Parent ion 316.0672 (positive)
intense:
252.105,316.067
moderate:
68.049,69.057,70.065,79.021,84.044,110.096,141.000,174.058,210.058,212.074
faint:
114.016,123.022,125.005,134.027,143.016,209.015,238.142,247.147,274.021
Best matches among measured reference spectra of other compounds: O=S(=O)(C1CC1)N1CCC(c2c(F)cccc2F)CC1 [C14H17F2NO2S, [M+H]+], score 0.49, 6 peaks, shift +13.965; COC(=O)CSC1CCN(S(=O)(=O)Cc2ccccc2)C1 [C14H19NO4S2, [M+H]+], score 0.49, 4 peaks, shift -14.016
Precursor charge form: [M+H]+
Formula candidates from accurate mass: C13H17NO4S2 (+0.1 ppm), C9H14FNO10 (-0.8 ppm), C11H17ClF2NO3P (-1.1 ppm), C9H13F3N3O4P (+1.1 ppm), C9H5F4N9 (-1.5 ppm); 28 CHNOPSFCl formulas within 5 ppm
Which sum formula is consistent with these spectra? C13H17NO4S2
Ion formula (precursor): C13H18NO4S2+
MS2 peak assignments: 212.074 C10H14NO2S+; 210.058 C10H12NO2S+; 174.058 C7H12NO2S+; 141.000 C6H5O2S+; 79.021 C2H7OS+; 70.065 C4H8N+; 69.057 C4H7N+; 68.049 C4H6N+
Canonical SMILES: O=S(=O)(c1ccccc1)C1CCN(S(=O)(=O)C2CC2)C1
Instrument: Orbitrap ID-X
Energy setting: NCE 20%
